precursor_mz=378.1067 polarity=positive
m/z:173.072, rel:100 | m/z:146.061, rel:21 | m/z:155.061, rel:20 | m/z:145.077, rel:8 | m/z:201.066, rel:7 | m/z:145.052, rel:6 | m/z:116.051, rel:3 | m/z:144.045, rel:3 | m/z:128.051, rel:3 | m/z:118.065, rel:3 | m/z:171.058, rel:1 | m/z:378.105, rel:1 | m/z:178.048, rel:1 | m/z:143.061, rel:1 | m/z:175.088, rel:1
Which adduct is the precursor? [M+H]+. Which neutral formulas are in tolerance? C18H14F3N3O3 (+1.8 ppm), C16H11N9O3 (+2.5 ppm), C11H11F4N9O2 (+5.9 ppm), C13H12F5N7O (-7.8 ppm), C10H15F4N5O6 (+9.5 ppm); 129 CHNOPSFCl formulas within 10 ppm. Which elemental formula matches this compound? C18H14F3N3O3. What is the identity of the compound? 2-(3-methyl-4-oxo-3,4-dihydrophthalazin-1-yl)-N-[3-(trifluoromethoxy)phenyl]acetamide. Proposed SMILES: Cn1nc(CC(=O)Nc2cccc(OC(F)(F)F)c2)c2ccccc2c1=O. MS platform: Bruker timsTOF Pro 2. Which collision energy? 40 eV. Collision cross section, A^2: 182.7.
